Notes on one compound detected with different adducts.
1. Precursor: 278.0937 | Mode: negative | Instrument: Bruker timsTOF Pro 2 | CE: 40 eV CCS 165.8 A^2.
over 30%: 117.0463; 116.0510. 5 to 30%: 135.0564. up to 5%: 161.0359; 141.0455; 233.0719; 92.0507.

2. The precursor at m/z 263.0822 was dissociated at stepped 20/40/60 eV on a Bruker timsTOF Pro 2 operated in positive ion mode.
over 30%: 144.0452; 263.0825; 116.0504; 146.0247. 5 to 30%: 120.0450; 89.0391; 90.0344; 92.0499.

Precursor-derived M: 279.1010 from 278.0937 as [M-H]-; 279.1015 from 263.0822 as [M+H-NH3]+.
Question: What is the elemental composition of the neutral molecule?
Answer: C16H13N3O2
Question: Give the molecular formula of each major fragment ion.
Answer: from the [M-H]- precursor, 135.0564 C7H7N2O-, 117.0463 C7H5N2-, 116.0510 C8H6N-
Question: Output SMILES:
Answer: NC(=O)c1ccccc1NC(=O)c1c[nH]c2ccccc12
